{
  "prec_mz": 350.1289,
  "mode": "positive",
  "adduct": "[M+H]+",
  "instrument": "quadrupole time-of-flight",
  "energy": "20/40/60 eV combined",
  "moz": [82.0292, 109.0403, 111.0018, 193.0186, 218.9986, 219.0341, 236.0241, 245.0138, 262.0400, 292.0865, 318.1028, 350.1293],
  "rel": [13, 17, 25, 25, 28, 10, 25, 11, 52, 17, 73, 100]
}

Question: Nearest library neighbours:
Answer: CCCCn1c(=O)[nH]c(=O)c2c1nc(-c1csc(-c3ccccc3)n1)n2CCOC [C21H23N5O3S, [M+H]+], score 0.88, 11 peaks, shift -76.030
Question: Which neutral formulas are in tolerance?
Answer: C9H25Cl2N7OS (-0.6 ppm), C13H26Cl2FNO4 (-1.9 ppm), C15H19N5O3S (+2.2 ppm), C11H25ClFN3O4S (-6.3 ppm), C12H20F5N3OS (-8.9 ppm); 79 CHNOPSFCl formulas within 10 ppm
Question: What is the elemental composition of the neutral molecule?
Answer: C15H19N5O3S
Question: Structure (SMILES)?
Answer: CCCCn1c(=O)[nH]c(=O)c2c1nc(-c1cscn1)n2CCOC
